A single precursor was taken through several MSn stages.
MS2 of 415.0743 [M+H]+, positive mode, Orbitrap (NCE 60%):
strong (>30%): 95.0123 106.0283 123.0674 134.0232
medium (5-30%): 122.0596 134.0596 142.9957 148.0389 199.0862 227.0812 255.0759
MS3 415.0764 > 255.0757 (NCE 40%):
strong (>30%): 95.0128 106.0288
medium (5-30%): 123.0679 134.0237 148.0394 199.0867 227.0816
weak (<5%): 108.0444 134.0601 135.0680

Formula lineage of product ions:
C20H16FN2O5S+ -(C6H5FO2S)-> C14H11N2O3+
{"formula": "C20H15FN2O5S", "smiles": "COc1ccc(Nc2oc(-c3ccco3)nc2S(=O)(=O)c2ccc(F)cc2)cc1"}
